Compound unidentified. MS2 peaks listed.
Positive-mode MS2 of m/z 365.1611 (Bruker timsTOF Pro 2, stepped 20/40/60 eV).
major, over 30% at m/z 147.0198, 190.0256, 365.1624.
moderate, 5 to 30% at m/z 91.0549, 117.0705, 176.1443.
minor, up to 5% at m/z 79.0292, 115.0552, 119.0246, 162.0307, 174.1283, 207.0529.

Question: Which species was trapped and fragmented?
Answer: [M+H]+
Question: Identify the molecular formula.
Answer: C20H20N4O3
Question: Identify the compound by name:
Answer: 6-[2-(2-phenylethyl)pyrrolidine-1-carbonyl]-1H,2H,3H,4H-pyrido[2,3-d]pyrimidine-2,4-dione
Question: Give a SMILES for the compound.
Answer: O=C(c1cnc2[nH]c(=O)[nH]c(=O)c2c1)N1CCCC1CCc1ccccc1
